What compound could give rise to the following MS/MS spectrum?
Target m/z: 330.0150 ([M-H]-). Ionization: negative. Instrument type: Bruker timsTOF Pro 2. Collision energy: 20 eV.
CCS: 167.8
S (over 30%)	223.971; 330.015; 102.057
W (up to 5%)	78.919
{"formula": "C13H15BrFNO3", "smiles": "N(CC(C)C(=O)O)C(=O)CCc1ccc(Br)cc1F"}
